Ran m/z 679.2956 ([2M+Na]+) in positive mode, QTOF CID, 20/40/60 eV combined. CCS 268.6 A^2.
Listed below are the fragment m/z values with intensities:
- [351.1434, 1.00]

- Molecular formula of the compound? C17H20N4O3
- Calculate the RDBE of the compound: 10
